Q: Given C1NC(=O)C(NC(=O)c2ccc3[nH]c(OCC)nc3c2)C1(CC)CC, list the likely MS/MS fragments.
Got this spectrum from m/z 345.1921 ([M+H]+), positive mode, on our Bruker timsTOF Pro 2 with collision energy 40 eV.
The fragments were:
{105.045, 3}
{133.040, 16}
{161.035, 100}
{189.066, 30}
Collision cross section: 188.5
